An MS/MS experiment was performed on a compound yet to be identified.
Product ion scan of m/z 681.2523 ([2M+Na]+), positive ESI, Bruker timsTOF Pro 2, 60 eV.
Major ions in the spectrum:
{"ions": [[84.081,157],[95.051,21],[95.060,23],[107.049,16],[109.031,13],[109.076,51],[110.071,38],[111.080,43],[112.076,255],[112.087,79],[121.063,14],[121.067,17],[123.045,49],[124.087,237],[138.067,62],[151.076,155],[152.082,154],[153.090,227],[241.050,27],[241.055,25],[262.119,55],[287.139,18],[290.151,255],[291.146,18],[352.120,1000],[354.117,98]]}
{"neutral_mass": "329.1310", "precursor_ion": "C32H38N10NaO2S2+", "fragments": "352.120 C16H19N5NaOS+, 112.076 C6H10NO+, 84.081 C5H10N+", "diagnostic_ions": "84.081 = tetrahydropyridinium (piperidine type)", "formula": "C16H19N5OS", "rdbe": "10", "groups": "lactam, thioether, pyridine", "smiles": "C=CCn1c(SCN2CCCCC2=O)nnc1-c1cccnc1"}
